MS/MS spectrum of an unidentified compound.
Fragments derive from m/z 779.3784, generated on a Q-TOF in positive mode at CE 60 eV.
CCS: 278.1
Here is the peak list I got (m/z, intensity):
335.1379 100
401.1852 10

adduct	[2M+Na]+
fragments	335.1379 C20H19N2O3+
formula	C23H26N2O3
rdbe	12
groups	amide; imide; benzene ring
smiles	CC(C)c1ccc2c(c1)CCCN2C(=O)CN1C(=O)C2C3C=CC(C3)C2C1=O
